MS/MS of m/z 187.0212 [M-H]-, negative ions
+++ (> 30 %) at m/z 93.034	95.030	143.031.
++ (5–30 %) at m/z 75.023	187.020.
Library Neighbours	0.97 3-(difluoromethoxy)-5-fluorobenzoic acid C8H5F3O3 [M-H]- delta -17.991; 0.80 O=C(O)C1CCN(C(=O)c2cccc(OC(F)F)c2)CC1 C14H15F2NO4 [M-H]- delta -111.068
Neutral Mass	188.0285
Candidate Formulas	C8H6F2O3 (-0.1 ppm), C5H11Cl2FN2 (+0.8 ppm), C6H8F4S (+1.0 ppm)
Formula	C8H6F2O3
Neutral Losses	CO2 (carbon dioxide) to 143.031
Name	3-(Difluoromethoxy)benzoic acid
Smiles	O=C(O)c1cccc(OC(F)F)c1
Instrument	Orbitrap ID-X
Collision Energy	30% (normalized)
